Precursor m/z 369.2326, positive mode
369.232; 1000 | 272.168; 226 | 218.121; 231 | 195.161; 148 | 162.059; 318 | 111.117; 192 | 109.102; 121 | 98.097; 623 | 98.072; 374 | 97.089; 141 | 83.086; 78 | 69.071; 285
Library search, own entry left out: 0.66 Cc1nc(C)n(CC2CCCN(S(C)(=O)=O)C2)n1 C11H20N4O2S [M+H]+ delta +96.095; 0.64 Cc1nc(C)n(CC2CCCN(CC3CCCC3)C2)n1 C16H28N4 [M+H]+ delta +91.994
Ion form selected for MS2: [M+H]+
Provide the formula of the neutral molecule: C18H32N4O2S
Which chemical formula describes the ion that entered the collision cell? C18H33N4O2S+
Fragment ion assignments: 218.121 C10H20NO2S+; 162.059 C6H12NO2S+; 98.097 C6H12N+; 98.072 C4H8N3+; 69.071 C5H9+
Sum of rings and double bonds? 5
Candidate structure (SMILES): C1CCCCC1CCS(=O)(=O)N1CCCC(Cn2nc(C)nc2C)C1
MS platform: Bruker timsTOF Pro 2
CE: 40 eV
CCS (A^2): 193.4
